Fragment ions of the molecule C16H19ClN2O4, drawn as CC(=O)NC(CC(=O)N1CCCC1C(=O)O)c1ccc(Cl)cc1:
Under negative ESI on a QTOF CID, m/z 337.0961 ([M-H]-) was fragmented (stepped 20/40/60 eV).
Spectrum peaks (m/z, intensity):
+++ [above 30% of base peak]: m/z 114.0564 [C5H8NO2-] / 278.0596 [C14H13ClNO3-] / 337.0959 [C16H18ClN2O4-]
++ [5-30%]: m/z 156.0657 [C7H10NO3-] / 206.0743 [C12H13ClN-]
+ [below 5%]: m/z 112.0767 [C6H10NO-] / 138.0554 [C7H8NO2-] / 165.0106 [C9H6ClO-]
Collision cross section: 178.9
